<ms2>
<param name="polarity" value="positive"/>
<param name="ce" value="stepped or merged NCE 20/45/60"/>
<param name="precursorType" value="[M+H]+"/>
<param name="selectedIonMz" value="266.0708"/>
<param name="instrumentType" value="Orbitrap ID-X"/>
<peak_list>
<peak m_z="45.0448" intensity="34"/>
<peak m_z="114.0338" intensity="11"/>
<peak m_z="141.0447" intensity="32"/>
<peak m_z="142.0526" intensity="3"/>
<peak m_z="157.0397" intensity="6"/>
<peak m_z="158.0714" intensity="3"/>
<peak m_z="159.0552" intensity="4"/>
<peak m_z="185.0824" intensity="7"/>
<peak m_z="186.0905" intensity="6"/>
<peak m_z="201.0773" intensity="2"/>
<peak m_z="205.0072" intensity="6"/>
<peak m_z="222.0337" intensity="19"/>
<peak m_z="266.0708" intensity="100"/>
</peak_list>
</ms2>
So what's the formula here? C10H11N5O2S. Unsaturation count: 8. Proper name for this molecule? 4-[(6-AMINO-4-PYRIMIDINYL)AMINO]BENZENESULFONAMIDE. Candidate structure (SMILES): Nc1cc(Nc2ccc(S(N)(=O)=O)cc2)ncn1.
